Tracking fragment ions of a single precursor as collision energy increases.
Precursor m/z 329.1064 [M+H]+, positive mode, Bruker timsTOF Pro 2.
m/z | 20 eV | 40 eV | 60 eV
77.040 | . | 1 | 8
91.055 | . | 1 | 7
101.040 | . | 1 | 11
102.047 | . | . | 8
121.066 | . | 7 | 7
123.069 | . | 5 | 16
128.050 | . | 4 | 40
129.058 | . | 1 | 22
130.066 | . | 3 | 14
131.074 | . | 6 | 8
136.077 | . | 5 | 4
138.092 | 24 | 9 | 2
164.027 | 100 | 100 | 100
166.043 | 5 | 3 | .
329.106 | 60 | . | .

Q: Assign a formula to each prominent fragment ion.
164.027 C9H7ClN+, 138.092 C8H12NO+, 130.066 C9H8N+, 129.058 C9H7N+, 128.050 C9H6N+, 101.040 C8H5+
What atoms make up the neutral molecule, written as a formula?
C18H17ClN2O2
Elucidated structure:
Cc1ccc(NC(=O)Cc2c[nH]c3cc(Cl)ccc23)c(C)c1O
Putative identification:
2-(6-chloro-1H-indol-3-yl)-N-(3-hydroxy-2,4-dimethylphenyl)acetamide
